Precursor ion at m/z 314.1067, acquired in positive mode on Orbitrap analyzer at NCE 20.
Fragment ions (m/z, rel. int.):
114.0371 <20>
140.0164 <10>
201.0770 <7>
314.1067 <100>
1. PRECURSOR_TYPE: [M+H]+
2. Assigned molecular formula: C15H15N5OS
3. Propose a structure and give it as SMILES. Cc1nc(C)sc1C(=O)Nc1cccc(-c2n[nH]c(C)n2)c1
